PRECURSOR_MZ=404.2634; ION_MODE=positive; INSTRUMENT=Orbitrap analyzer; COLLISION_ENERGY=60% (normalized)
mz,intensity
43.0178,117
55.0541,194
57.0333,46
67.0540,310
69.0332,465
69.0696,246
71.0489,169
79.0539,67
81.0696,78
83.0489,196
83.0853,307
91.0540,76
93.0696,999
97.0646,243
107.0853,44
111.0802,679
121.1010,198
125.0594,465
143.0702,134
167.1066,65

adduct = [M+NH4]+
neutral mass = 386.2305
formula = C20H34O7
fragments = 125.0594 C7H9O2+; 111.0802 C7H11O+; 97.0646 C6H9O+; 93.0696 C7H9+; 83.0853 C6H11+; 69.0696 C5H9+; 69.0332 C4H5O+; 67.0540 C5H7+
smiles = CC(O)CC1CCC(C(C)C(=O)OC(C)CC2CCC(C(C)C(=O)O)O2)O1
